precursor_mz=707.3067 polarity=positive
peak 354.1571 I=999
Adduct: [2M+H]+
Formula: C18H19N5O3
Instrument: Bruker timsTOF Pro 2
Collision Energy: 20 eV
Ccs: 260.0
